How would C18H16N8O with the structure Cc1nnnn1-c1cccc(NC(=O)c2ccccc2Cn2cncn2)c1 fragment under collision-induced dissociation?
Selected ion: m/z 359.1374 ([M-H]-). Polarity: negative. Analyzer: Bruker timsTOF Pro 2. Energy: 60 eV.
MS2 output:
MZ|Relative|label
260.083|29|C16H10N3O-
246.076|44|C14H8N5-
234.105|180|
232.088|157|
218.086|33|
218.072|107|
172.051|31|
156.056|152|C9H6N3-
146.072|29|
145.064|38|
131.061|311|
130.053|159|
115.030|23|
104.037|51|
68.026|999|C2H2N3-
66.010|27|C2N3-
CCS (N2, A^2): 188.1
